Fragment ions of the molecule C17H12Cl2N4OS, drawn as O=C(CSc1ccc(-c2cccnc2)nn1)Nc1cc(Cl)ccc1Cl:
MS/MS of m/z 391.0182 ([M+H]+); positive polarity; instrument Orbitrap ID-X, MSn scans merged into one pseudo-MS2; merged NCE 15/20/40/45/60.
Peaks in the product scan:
  78.0337;21 [C5H4N+]
  104.0494;18
  131.0603;22
  175.0324;14
  202.0433;96 [C10H8N3S+]
  204.0590;17 [C10H10N3S+]
  230.0382;100 [C11H8N3OS+]
  391.0177;47 [C17H13Cl2N4OS+]
